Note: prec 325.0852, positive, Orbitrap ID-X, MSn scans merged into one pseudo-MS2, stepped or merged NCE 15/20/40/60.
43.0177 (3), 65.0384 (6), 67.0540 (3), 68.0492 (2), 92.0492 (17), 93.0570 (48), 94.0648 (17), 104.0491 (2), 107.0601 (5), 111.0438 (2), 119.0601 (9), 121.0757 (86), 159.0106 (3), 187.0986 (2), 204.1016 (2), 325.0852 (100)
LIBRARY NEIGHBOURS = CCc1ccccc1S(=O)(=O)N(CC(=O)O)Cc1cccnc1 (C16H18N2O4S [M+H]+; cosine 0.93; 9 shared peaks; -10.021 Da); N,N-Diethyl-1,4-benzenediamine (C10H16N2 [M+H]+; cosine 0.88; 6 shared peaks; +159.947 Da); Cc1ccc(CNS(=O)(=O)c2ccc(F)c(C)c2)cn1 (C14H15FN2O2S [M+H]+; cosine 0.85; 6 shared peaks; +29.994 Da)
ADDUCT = [M+H]+
NEUTRAL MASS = 324.0780
FORMULA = C14H16N2O5S
RDBE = 8
SMILES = Cc1cc(S(=O)(=O)N(CC(=O)O)Cc2cccnc2)c(C)o1
